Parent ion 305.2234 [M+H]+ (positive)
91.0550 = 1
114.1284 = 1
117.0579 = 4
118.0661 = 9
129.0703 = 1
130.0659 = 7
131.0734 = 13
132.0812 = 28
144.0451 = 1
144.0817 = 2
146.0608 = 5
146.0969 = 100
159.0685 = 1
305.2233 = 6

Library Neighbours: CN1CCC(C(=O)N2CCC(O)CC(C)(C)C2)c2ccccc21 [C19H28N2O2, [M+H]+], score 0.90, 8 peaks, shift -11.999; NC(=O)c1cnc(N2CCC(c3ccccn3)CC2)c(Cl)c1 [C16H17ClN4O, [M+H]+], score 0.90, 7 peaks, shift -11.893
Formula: C18H28N2O2
Precursor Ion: C18H29N2O2+
Fragments: 146.0969 C10H12N+, 146.0608 C9H8NO+, 132.0812 C9H10N+, 131.0734 C9H9N+, 130.0659 C9H8N+, 118.0661 C8H8N+, 117.0579 C8H7N+
Smiles: C(C)C(NC(=O)C1CCN(C)c2ccccc21)C(O)C(C)C
Name: N-(4-hydroxy-5-methylhexan-3-yl)-1-methyl-1,2,3,4-tetrahydroquinoline-4-carboxamide
Instrument: Bruker timsTOF Pro 2
Collision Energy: 40 eV
